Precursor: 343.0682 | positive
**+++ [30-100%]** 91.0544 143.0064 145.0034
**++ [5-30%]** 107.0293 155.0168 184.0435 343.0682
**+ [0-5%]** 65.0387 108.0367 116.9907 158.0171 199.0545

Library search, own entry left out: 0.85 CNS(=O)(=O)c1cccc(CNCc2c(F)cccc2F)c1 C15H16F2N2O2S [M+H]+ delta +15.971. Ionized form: [M+H]+. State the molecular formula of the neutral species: C15H16ClFN2O2S. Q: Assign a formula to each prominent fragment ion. 184.0435 C8H10NO2S+; 155.0168 C7H7O2S+; 143.0064 C7H5ClF+; 108.0367 C7H5F+; 107.0293 C7H4F+; 91.0544 C7H7+. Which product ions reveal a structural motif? 91.0544 = benzyl/tropylium. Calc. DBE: 8. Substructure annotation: secondary amine; sulfonamide; benzene ring; aryl fluoride; aryl chloride. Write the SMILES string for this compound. CNS(=O)(=O)c1cccc(CNCc2c(F)cccc2Cl)c1. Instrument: Bruker timsTOF Pro 2. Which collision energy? stepped 20/40/60 eV. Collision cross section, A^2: 177.2.
